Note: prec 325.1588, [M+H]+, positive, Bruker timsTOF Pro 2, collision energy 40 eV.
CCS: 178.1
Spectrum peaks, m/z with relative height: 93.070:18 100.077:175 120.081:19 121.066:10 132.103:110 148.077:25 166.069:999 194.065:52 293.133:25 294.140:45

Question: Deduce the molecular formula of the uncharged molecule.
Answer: C16H24N2O3S
Question: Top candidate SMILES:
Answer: COCC1COCCN1C(=O)Cc1csc(C2CCCC2)n1
